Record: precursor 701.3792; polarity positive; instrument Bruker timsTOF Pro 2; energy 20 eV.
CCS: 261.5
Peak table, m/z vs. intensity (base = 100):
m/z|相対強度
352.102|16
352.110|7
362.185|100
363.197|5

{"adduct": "[2M+Na]+", "neutral_mass": "339.1947", "formula": "C20H25N3O2", "fragments": "362.185 C20H25N3NaO2+"}
